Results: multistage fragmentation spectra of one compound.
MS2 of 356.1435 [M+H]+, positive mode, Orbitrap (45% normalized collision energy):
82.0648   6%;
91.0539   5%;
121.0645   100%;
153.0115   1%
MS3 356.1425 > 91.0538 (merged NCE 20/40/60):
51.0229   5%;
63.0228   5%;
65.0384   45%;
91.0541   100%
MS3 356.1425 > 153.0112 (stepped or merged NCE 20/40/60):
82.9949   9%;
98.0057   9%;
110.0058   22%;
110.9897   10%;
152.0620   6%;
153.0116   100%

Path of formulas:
C19H22N3O2S+ -(C12H15N3O2S)-> C7H7+
C19H22N3O2S+ -(C13H17NO)-> C6H5N2OS+
- MolecularFormula: C19H21N3O2S
- Canonical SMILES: c1cscc1-c1nnc(C2CCN(Cc3cccc(OC)c3)CC2)o1
